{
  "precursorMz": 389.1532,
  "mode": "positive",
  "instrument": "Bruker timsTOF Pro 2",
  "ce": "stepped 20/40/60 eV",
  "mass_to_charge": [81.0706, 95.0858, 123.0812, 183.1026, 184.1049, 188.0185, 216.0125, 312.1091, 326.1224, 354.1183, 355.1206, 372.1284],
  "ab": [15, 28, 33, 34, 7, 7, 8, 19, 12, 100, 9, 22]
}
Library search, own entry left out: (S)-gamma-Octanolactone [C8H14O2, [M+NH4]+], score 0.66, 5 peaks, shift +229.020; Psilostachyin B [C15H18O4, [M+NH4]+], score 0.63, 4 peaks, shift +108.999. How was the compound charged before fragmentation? [M+NH4]+. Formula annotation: C17H22FNO5S. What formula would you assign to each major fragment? 372.1284 C17H23FNO5S+; 354.1183 C17H21FNO4S+; 312.1091 C15H19FNO3S+; 95.0858 C7H11+; 81.0706 C6H9+. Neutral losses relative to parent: H3N (ammonia from the adduct) to 372.1284. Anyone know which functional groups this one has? carboxylic acid, amide, sulfone, benzene ring, aryl fluoride. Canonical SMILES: CS(=O)(=O)c1ccc(F)c(NC(=O)CC2(CC(=O)O)CCCCC2)c1.
